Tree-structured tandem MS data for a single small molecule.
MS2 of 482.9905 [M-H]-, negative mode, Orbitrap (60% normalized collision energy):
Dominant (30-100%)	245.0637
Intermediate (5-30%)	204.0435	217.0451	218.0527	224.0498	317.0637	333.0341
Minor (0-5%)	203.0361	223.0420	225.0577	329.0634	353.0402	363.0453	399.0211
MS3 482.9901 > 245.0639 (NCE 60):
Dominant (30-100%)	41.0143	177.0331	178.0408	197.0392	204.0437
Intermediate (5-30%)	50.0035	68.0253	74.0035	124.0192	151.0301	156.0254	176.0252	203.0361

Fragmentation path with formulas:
C19H11Cl2F2N4O3S- -(C7H4Cl2O3S)-> C12H7F2N4-
- What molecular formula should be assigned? C19H12Cl2F2N4O3S
- Tentative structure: Nc1ncc(C#Cc2c(F)ccc(NS(=O)(=O)c3cc(Cl)cc(CO)c3Cl)c2F)cn1
- Name: GCN2-IN-6
